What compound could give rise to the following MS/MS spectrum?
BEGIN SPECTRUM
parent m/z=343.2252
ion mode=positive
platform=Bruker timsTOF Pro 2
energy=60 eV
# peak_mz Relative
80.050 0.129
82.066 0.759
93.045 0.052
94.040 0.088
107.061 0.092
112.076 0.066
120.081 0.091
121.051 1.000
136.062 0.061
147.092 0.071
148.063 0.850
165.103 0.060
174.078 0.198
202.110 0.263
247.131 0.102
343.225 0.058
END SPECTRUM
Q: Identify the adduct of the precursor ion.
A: [M+H]+
Q: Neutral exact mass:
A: 342.2168
Q: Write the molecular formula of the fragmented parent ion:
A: C18H27N6O+
Q: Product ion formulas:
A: 202.110 C10H12N5+, 174.078 C8H8N5+, 148.063 C6H6N5+, 121.051 C5H5N4+, 82.066 C5H8N+
Q: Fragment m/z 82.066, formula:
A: C5H8N+
Q: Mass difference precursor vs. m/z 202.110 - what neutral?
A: C8H15NO
Q: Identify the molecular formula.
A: C18H26N6O
Q: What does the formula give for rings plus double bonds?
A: 9
Q: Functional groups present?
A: amide; aniline nitrogen; piperidine
Q: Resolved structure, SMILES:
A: C1CC(C(=O)NC2CCCCCC2)CCN1c1ccc2nncn2n1
Q: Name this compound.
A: N-cycloheptyl-1-{[1,2,4]triazolo[4,3-b]pyridazin-6-yl}piperidine-4-carboxamide
